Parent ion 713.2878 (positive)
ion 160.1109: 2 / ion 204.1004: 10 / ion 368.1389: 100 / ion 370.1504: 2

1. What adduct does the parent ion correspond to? [2M+Na]+
2. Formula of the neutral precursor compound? C18H20FN3O3
3. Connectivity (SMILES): O=C(O)C1CC2CCCCC2N1Cc1nc(-c2ccc(F)cc2)no1
4. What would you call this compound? 1-{[3-(4-fluorophenyl)-1,2,4-oxadiazol-5-yl]methyl}-octahydro-1H-indole-2-carboxylic acid
5. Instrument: Bruker timsTOF Pro 2
6. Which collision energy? stepped 20/40/60 eV
7. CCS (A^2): 250.5
